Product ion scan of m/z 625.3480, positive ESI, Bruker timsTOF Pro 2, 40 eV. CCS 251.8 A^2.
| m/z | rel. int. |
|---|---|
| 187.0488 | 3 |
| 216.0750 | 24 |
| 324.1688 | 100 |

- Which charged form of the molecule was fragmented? [2M+Na]+
- Proposed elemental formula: C17H23N3O2
- Substructure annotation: amide
- Give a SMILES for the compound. Cc1nn(C)c(=O)c(C(=O)N2CC(C3CC3)C2C2CC2)c1C
